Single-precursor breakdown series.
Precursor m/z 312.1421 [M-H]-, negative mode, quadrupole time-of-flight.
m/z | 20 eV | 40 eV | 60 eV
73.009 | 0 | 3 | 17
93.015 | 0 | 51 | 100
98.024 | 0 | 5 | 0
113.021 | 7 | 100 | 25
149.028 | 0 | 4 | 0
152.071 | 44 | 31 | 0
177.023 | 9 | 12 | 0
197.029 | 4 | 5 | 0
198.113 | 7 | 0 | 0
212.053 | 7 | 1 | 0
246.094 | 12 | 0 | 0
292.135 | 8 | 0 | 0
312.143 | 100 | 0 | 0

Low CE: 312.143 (C16H20F2NO3-) most intense. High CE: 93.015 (C6H2F-) most intense.
Question: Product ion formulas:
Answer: 246.094 C14H13FNO2-; 177.023 C9H4FNO2-; 152.071 C8H10NO2-; 113.021 C6H3F2-; 93.015 C6H2F-
Question: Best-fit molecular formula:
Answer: C16H21F2NO3
Question: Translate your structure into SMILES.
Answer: CCOC1CC(CO)(NC(=O)c2cc(F)ccc2F)C1(C)C
